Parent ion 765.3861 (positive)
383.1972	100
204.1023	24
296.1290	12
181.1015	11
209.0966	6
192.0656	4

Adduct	[2M+H]+
Formula	C22H26N2O4
Name	2-(1-{4-[(morpholin-4-yl)methyl]phenyl}-N-(2-phenylethyl)formamido)acetic acid
Smiles	O=C(O)CN(CCc1ccccc1)C(=O)c1ccc(CN2CCOCC2)cc1
Instrument	Bruker timsTOF Pro 2
Collision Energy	stepped 20/40/60 eV
Ccs	276.0
